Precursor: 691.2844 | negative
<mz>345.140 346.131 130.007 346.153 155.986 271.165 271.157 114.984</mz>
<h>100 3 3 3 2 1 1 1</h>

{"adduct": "[2M-H]-", "neutral_mass": "346.1463", "formula": "C17H22N4O2S", "groups": "amide; thioether; benzene ring", "smiles": "Cc1ccc(C2(CNC(=O)CSc3n[nH]c(=O)[nH]3)CCC2)cc1C", "instrument": "Bruker timsTOF Pro 2", "collision_energy": "40 eV", "ccs": "249.2"}
